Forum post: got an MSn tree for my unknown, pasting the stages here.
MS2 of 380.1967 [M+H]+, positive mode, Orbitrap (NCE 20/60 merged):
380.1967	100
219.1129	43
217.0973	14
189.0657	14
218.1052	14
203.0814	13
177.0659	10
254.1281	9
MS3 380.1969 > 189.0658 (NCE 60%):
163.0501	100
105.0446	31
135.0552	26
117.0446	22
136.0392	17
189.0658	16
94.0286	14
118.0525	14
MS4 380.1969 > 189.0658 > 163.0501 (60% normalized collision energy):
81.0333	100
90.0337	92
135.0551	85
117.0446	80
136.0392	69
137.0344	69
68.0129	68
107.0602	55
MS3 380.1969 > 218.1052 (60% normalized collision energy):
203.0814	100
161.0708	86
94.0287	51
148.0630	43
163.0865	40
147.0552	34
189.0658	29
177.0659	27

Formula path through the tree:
C22H26N3O3+ -(C12H17NO)-> C10H9N2O2+ -(C2H2)-> C8H7N2O2+
C22H26N3O3+ -(C10H12NO)-> C12H14N2O2+
Give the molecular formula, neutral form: C22H25N3O3
2D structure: c1(CC)ccc(NC(=O)Cn2c(C(C)C)nc3cc4c(cc32)OCCO4)cc1
